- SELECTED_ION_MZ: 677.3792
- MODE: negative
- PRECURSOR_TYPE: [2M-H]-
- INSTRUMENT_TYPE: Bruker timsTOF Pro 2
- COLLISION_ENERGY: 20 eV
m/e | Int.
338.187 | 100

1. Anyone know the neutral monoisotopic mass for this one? 339.1947
2. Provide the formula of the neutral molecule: C20H25N3O2
